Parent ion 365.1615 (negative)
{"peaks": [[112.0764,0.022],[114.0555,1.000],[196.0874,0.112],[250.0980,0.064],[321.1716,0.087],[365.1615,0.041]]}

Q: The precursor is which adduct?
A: [M-H]-
Q: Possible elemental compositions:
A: C20H22N4O3 (-1.1 ppm), C19H26O7 (+2.5 ppm), C17H31FO3S2 (-3.0 ppm); 32 CHNOPSFCl formulas within 5 ppm
Q: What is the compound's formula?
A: C20H22N4O3
Q: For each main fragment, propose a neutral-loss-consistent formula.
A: 321.1716 C19H21N4O-, 250.0980 C15H12N3O-, 196.0874 C12H10N3-, 114.0555 C5H8NO2-
Q: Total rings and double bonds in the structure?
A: 12
Q: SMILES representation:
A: n12nc3ccccc3c1nc(C)c(CCC(=O)N1CCCC1C(=O)O)c2C
Q: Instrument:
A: Orbitrap ID-X
Q: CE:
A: NCE 30
